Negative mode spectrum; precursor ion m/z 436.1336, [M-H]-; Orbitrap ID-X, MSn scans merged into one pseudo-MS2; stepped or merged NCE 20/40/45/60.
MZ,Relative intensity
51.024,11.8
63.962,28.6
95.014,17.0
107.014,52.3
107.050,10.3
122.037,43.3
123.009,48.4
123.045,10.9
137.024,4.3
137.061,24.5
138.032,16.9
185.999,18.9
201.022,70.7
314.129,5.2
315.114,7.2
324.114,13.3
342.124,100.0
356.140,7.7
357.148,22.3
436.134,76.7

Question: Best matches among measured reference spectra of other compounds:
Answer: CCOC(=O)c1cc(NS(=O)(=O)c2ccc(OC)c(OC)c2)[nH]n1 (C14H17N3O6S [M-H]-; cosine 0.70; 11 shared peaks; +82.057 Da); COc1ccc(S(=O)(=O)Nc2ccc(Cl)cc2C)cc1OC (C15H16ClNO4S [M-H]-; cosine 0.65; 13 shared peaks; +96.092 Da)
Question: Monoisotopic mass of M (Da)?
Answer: 437.1409
Question: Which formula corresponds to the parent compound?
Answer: C23H23N3O4S
Question: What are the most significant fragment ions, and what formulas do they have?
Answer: 201.022 C8H9O4S-, 122.037 C7H6O2-, 63.962 O2S-
Question: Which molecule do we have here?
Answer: 3,4-DIMETHOXY-N-(2-METHYL-5-{7-METHYLIMIDAZO[1,2-A]PYRIDIN-2-YL}PHENYL)BENZENE-1-SULFONAMIDE
Question: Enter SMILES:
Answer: c1(OC)ccc(S(=O)(=O)Nc2cc(-c3cn4ccc(C)cc4n3)ccc2C)cc1OC
